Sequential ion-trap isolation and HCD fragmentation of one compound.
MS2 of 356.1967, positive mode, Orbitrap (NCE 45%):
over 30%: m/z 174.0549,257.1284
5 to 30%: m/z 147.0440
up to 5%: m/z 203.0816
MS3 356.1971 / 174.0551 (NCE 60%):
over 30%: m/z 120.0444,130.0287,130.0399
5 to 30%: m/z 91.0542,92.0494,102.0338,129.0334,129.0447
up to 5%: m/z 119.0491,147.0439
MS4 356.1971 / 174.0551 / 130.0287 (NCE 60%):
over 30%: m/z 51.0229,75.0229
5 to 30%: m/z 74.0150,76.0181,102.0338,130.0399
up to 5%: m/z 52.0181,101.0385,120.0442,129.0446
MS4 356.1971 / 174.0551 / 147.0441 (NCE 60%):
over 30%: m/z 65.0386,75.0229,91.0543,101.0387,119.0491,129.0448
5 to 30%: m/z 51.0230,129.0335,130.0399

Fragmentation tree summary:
C20H26N3O3+, minus C10H18N2O gives C10H8NO2+, minus C2H4O gives C8H4NO+
C20H26N3O3+, minus C10H18N2O gives C10H8NO2+, minus CHN gives C9H7O2+
Q: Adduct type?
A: [M+H]+
Q: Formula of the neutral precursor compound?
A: C20H25N3O3
Q: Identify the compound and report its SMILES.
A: C1(=O)c2ccccc2C(=O)N1CCN1CCCC(N2CCCCC2=O)C1
